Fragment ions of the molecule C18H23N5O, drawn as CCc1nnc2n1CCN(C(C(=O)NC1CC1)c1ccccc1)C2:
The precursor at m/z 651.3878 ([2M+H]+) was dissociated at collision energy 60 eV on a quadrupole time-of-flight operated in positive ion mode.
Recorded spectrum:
strong (>30%): 326.1975 152.1067 151.0986 241.1453
medium (5-30%): 146.0976 215.1292 213.1401 129.0704
